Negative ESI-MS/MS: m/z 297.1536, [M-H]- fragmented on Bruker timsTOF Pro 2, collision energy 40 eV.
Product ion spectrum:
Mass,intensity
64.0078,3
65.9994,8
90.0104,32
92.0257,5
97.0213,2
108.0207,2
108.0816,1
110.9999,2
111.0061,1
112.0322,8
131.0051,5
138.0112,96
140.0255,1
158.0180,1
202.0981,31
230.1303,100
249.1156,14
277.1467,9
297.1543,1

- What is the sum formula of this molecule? C14H20F2N4O
- Label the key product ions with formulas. 277.1467 C14H18FN4O-; 249.1156 C12H14FN4O-; 230.1303 C13H16N3O-; 202.0981 C11H12N3O-; 138.0112 C5HFN3O-
- Give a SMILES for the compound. CC1CCN(C(=O)Nc2cnn(C(F)F)c2)CC12CCC2
